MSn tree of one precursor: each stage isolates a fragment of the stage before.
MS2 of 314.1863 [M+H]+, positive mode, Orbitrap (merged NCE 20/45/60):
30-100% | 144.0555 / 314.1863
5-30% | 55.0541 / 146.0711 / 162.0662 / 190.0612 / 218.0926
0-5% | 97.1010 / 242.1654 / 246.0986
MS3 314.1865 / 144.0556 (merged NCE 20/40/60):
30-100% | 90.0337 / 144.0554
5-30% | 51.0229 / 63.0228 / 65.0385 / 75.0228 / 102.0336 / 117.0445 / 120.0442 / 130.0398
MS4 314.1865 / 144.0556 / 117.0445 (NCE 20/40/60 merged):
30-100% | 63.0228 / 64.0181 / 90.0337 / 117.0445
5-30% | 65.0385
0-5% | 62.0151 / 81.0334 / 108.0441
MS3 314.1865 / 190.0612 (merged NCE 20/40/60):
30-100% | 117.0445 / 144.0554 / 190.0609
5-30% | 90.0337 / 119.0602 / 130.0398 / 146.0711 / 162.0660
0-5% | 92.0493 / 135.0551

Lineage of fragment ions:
C18H24N3O2+, minus C10H18O2 gives C8H6N3+, minus CHN gives C7H5N2+
C18H24N3O2+, minus C9H16 gives C9H8N3O2+
Q: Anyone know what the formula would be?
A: C18H23N3O2
Q: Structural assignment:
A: n1c(C(=O)OCC)c(NC2CCC(C)CC2)nc2ccccc12
